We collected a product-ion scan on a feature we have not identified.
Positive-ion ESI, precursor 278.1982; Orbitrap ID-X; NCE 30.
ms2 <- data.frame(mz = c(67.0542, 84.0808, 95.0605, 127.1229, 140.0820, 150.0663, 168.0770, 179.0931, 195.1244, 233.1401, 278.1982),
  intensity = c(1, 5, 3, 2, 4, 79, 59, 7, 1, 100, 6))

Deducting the [M+H]+ adduct from the precursor gives 278.1982 - 1.0073 = 277.1909 Da.
The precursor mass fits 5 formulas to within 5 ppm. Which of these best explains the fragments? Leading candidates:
C11H24FN5O2 -1.7 ppm, 3%
C14H23N5O +2.4 ppm, 78%
C12H28N3O2P -3.6 ppm, 3%
C14H31NS2 +4.1 ppm, 41%
C13H28ClN3O -4.2 ppm, 2%
Only C14H23N5O explains m/z 150.0663, assigning it to C7H8N3O+; C14H31NS2 does not.
Fragment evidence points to C14H23N5O; deviation +2.4 ppm, 6 rings plus double bonds.
Fragment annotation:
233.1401 C12H17N4O+, loss of dimethylamine or ethylamine (C2H7N)
179.0931 C8H11N4O+, loss of C6H13N
150.0663 C7H8N3O+, loss of C7H16N2
84.0808 C5H10N+, loss of C9H14N4O; tetrahydropyridinium (piperidine type)
Conclusion: 5-[3-(dimethylamino)piperidine-1-carbonyl]-N,N-dimethylpyrazin-2-amine, C14H23N5O, CN(C)c1cnc(C(=O)N2CCCC(N(C)C)C2)cn1.
